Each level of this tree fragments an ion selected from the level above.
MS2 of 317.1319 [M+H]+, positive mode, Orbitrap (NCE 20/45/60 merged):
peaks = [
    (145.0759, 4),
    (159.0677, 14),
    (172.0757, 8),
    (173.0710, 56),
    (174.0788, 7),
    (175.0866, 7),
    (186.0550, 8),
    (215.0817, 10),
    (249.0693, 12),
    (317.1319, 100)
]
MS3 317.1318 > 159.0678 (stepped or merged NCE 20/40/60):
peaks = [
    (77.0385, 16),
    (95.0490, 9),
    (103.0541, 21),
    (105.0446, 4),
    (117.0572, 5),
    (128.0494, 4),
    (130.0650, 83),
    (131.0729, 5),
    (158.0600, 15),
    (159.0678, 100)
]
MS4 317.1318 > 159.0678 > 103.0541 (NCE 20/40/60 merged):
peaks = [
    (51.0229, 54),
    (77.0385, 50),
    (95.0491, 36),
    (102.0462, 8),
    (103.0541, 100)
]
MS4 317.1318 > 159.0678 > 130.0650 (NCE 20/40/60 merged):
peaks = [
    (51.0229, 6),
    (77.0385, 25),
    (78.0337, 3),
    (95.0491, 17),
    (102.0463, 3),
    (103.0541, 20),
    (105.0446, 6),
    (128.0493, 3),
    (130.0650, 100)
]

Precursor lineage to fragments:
C17H21N2O2S+ -(C7H12NOS)-> C10H9NO+ -(CHO)-> C9H8N+
Question: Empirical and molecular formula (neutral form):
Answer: C17H20N2O2S
Question: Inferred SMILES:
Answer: n1ccc(CNC(=O)CSC2CCCC2)cc1-c1ccco1
